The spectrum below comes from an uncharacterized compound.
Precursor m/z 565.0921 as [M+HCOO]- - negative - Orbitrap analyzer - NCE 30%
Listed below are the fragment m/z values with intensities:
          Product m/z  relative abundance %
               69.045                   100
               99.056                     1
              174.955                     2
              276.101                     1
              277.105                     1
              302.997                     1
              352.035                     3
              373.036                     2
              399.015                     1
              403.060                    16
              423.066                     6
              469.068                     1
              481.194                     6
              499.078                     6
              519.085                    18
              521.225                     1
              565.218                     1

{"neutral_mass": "520.0937", "precursor_ion": "C22H19ClF5N4O6-", "fragments": "519.085 C21H17ClF5N4O4-; 499.078 C21H16ClF4N4O4-", "neutral_losses": "CH2O2 (formic acid from the adduct) to 519.085", "formula": "C21H18ClF5N4O4", "rdbe": "12", "class": "Anilides", "groups": "amide; alcohol; benzene ring; trifluoromethyl; aryl fluoride; aryl chloride", "smiles": "CCn1c(CO)nn(-c2cc(OC(C)C(F)(F)F)c(C(=O)Nc3c(F)cccc3Cl)cc2F)c1=O"}
